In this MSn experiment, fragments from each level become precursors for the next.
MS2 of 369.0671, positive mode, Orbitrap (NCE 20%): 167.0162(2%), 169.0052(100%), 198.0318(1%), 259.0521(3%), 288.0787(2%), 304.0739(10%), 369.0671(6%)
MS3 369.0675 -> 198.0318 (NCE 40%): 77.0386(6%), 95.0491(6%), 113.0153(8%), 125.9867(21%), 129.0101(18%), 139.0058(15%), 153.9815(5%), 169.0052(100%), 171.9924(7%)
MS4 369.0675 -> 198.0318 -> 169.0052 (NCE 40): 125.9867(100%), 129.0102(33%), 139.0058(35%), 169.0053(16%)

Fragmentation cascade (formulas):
C16H18ClN2O4S+ -(C7H9NO2S)-> C9H9ClNO2+ -(CH3N)-> C8H6ClO2+
1. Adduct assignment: [M+H]+
2. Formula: C16H17ClN2O4S
3. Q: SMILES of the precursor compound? COc1ccc(Cl)cc1C(=O)NCCc1ccc(S(N)(=O)=O)cc1
